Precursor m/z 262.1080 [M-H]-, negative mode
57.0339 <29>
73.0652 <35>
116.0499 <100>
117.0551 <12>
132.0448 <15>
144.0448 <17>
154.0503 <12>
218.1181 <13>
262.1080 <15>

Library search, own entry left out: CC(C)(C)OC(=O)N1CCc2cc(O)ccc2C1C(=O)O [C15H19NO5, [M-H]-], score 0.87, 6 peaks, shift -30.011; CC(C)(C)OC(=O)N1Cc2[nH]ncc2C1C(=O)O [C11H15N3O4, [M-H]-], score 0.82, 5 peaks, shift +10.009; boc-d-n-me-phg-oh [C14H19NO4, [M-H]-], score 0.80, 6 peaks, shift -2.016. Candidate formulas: C9H18ClN5O2 (+1.4 ppm), C14H17NO4 (-1.8 ppm), C15H18FNS (+3.3 ppm), C7H14FN7O3 (+4.0 ppm), C7H17N7O2S (-4.4 ppm); 9 CHNOPSFCl formulas within 5 ppm. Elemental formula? C14H17NO4. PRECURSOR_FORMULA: C14H16NO4-. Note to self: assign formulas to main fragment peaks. 218.1181 C13H16NO2-, 154.0503 C7H8NO3-, 144.0448 C9H6NO-, 132.0448 C8H6NO-, 116.0499 C8H6N-, 73.0652 C4H9O-, 57.0339 C3H5O-. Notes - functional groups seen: carboxylic acid, carbamate, benzene ring. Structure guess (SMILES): CC(C)(C)OC(=O)N1Cc2ccccc2C1C(=O)O. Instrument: Orbitrap ID-X. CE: merged NCE 15/20/60.
